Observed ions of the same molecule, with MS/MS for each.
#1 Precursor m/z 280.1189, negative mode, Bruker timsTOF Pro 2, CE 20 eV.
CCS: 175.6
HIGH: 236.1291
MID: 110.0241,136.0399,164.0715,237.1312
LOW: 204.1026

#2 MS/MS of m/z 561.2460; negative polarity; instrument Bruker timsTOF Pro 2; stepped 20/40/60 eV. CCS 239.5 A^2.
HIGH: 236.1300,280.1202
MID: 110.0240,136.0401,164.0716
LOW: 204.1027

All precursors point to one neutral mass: 281.1262 from 280.1189 as [M-H]-, 281.1266 from 561.2460 as [2M-H]-.
Formula	C14H19NO5
Fragments	from the [M-H]- precursor, 236.1291 C13H18NO3-, 164.0715 C9H10NO2-, 136.0399 C7H6NO2-, 110.0241 C5H4NO2-
Smiles	o1c(C(=O)O)ccc1C(=O)NC1CC(C)(OC)C1(C)C
Name	5-[(3-methoxy-2,2,3-trimethylcyclobutyl)carbamoyl]furan-2-carboxylic acid
